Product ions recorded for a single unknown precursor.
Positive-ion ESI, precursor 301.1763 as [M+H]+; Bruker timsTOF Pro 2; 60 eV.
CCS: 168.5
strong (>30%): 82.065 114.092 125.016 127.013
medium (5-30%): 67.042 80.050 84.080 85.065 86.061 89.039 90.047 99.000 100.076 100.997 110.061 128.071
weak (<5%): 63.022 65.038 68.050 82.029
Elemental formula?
C14H24N2O5
Can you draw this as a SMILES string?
COCC1(C(=O)O)CCCN1C(=O)CNC(=O)C(C)(C)C
